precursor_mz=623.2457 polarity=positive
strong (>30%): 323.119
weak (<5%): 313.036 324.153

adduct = [2M+Na]+
formula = C14H18F2N2O3
instrument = Bruker timsTOF Pro 2
collision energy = 40 eV
ccs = 221.3
